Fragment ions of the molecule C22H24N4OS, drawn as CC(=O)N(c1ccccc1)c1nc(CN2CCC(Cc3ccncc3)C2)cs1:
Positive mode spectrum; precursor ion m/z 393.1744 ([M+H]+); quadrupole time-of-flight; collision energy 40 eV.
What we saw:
strong (>30%): 189.049
medium (5-30%): 128.017 191.044 231.059
weak (<5%): 163.124
CCS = 188.0
